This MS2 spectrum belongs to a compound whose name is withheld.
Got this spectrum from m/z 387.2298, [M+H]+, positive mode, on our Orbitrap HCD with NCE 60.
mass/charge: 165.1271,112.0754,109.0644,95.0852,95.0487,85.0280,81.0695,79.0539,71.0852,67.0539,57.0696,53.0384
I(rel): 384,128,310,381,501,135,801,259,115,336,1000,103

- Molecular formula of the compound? C19H34N2O4S
- Which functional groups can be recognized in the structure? amide; alcohol; morpholine
- SMILES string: CC(C)(C)CCC1(O)CC(C(=O)N2CCOC3(CCS(=N)(=O)CC3)C2)C1
